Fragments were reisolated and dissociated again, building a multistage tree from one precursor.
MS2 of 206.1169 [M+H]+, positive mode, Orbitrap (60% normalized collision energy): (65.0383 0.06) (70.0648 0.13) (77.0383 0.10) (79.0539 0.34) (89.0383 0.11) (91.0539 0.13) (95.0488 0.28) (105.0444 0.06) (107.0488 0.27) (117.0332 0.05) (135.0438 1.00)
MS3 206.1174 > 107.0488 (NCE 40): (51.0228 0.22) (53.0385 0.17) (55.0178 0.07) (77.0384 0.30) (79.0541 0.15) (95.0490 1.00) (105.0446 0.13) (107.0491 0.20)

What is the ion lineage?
C12H16NO2+ -(C5H9NO)-> C7H7O+
1. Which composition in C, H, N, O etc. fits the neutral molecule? C12H15NO2
2. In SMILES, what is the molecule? O=C(O)c1cccc(CN2CCCC2)c1
3. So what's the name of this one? 3-(pyrrolidin-1-ylmethyl)benzoic acid
